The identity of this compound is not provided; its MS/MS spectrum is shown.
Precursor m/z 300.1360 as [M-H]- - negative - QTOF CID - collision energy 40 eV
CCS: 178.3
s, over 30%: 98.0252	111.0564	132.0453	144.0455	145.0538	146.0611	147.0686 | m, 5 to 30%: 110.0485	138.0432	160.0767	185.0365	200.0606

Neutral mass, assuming [M-H]-: 300.1360 + 1.0073 = 301.1433 Da.
10 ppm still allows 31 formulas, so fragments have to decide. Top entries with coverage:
C16H19N3O3 +2.1 ppm, 100%
C10H20N7O2P +5.5 ppm, 96%
C9H16FN9O2 +7.2 ppm, 100%
Tied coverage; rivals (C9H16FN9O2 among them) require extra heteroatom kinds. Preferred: C16H19N3O3, +2.1 ppm, RDBE 9.
Subformula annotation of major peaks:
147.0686 C9H9NO-, loss of C7H9N2O2
146.0611 C9H8NO-, loss of C7H10N2O2
145.0538 C9H7NO-, loss of C7H11N2O2
144.0455 C9H6NO-, loss of C7H12N2O2
138.0432 C6H6N2O2-, loss of C10H12NO
132.0453 C8H6NO-, loss of C8H12N2O2
111.0564 C5H7N2O-, loss of C11H11NO2
Bond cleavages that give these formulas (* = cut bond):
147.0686 *Oc1cccc2c1CCN(*)C2
146.0611 *Oc1cccc2c1CCN(*)C2
145.0538 *Oc1cccc2c1CCN(*)C2
144.0455 *Oc1cccc2c1CCN(*)C2
The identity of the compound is COc1cccc2c1CCN(C(=O)Nc1c(C)noc1C)C2, formula C16H19N3O3.
